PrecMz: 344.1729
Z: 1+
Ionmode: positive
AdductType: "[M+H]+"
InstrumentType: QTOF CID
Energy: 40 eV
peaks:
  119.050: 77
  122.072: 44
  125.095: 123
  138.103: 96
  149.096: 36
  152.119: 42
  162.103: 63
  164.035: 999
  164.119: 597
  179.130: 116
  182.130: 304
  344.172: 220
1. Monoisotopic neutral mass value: 343.1644
2. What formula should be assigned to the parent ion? C17H22N5O3+
3. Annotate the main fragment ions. 179.130 C9H15N4+, 164.119 C9H14N3+, 164.035 C8H6NO3+, 138.103 C7H12N3+, 119.050 C8H7O+
4. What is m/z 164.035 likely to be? C8H6NO3+
5. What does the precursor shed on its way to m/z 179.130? C8H7NO3
6. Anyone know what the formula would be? C17H21N5O3
7. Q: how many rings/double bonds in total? 10
8. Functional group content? amide; nitro; benzene ring
9. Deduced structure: Cc1cccc([N+](=O)[O-])c1C(=O)NC1CCc2nnc(C(C)C)n2C1
10. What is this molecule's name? 2-methyl-6-nitro-N-[3-(propan-2-yl)-5H,6H,7H,8H-[1,2,4]triazolo[4,3-a]pyridin-6-yl]benzamide
